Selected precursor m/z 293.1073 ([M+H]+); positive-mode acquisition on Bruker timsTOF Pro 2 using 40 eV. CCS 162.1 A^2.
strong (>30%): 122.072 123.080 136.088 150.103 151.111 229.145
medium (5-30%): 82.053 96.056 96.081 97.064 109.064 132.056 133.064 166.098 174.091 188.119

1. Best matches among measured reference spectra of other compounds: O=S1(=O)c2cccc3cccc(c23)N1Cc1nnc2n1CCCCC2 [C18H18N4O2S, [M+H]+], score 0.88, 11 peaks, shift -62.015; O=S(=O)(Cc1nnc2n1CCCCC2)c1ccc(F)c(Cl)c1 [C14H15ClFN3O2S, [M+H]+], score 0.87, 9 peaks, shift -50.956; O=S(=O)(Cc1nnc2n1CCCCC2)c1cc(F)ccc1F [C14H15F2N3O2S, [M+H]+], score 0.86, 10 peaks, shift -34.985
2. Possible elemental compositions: C13H13F5N2 (+0.5 ppm), C13H16N4O2S (+2.1 ppm), C8H11F3N8O (-2.6 ppm); 39 CHNOPSFCl formulas within 10 ppm
3. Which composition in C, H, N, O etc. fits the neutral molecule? C13H16N4O2S
4. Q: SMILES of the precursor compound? O=S(=O)(Cc1nnc2n1CCCCC2)c1ccccn1
